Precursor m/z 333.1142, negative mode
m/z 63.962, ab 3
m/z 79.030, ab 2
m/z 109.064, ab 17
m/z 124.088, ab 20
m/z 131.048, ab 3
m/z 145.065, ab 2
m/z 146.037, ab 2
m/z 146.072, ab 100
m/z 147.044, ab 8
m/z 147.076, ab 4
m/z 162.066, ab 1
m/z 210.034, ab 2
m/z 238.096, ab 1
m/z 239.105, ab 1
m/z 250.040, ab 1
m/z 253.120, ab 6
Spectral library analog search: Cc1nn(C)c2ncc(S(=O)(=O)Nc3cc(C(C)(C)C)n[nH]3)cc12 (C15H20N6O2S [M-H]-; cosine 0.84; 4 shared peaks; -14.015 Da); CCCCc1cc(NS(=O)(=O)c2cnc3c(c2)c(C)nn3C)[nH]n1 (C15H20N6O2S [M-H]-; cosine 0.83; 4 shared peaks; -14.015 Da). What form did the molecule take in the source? [M-H]-. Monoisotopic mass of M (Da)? 334.1212. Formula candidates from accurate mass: C12H12F2N10 (+0.1 ppm), C14H18N6O2S (+0.8 ppm), C13H23ClN4O2S (-4.6 ppm), C15H19N4O3P (+6.0 ppm), C18H22O4S (-7.2 ppm); 72 CHNOPSFCl formulas within 10 ppm. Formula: C14H18N6O2S. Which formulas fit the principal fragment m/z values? 146.072 C8H8N3-, 124.088 C6H10N3-. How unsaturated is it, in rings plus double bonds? 9. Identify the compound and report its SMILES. Cc1nn(C)c(NS(=O)(=O)c2cnc3c(c2)c(C)nn3C)c1C. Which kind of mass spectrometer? Bruker timsTOF Pro 2. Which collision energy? 60 eV. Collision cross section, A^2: 176.7.
